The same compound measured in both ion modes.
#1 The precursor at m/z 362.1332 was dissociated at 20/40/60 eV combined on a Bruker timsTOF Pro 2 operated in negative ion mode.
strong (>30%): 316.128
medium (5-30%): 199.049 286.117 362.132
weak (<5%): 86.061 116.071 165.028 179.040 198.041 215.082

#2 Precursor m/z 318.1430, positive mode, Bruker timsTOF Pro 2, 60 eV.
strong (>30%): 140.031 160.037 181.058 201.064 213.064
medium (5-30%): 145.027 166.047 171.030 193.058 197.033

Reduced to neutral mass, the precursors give 317.1350 from 362.1332 as [M+HCOO]-, 317.1357 from 318.1430 as [M+H]+.
{"formula": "C14H18F3N3O2", "fragments": "from the [M+HCOO]- precursor, 316.128 C14H17F3N3O2-, 286.117 C13H15F3N3O-, 199.049 C9H6F3N2-", "smiles": "Cn1c(CNC(C)(CO)CO)nc2cc(C(F)(F)F)ccc21", "name": "2-methyl-2-({[1-methyl-5-(trifluoromethyl)-1H-1,3-benzodiazol-2-yl]methyl}amino)propane-1,3-diol"}
